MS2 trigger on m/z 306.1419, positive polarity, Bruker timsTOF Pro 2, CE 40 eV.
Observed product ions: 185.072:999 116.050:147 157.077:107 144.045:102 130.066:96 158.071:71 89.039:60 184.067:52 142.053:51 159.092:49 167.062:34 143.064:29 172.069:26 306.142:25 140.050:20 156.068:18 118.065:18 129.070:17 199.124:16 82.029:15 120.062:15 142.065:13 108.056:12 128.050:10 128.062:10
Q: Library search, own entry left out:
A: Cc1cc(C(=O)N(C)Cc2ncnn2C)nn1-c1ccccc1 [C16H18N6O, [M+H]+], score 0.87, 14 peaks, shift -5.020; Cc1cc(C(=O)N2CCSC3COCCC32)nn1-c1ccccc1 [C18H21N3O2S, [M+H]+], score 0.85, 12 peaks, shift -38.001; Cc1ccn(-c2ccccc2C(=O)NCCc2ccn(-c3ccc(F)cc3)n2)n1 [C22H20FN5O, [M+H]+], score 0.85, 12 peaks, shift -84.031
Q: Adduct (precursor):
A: [M+H]+
Q: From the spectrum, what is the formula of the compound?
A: C16H17F2N3O
Q: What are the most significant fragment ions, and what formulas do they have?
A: 185.072 C11H9N2O+, 184.067 C8H8F2N3+, 158.071 C9H8N3+, 130.066 C6H9FNO+, 116.050 C5H7FNO+
Q: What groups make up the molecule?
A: amide; benzene ring; pyrazole
Q: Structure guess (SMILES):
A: Cc1cc(C(=O)N(CC(F)F)C2CC2)nn1-c1ccccc1
